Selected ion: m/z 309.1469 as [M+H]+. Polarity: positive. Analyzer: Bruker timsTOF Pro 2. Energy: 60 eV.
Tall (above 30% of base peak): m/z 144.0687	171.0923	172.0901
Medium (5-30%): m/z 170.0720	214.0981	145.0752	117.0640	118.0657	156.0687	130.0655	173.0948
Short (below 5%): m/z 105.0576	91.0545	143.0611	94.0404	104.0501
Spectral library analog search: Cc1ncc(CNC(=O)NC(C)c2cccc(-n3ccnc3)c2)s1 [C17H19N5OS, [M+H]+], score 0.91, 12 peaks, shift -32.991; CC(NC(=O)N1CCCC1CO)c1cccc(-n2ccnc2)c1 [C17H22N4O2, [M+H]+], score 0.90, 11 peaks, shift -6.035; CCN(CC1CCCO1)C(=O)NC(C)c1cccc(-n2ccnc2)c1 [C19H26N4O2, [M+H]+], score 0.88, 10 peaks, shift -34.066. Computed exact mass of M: 308.1386. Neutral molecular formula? C16H16N6O. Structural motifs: amide, benzene ring, imidazole. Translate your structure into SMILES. n1ccnc(C(=O)NC(C)c2ccc(-n3ccnc3)cc2)c1N.
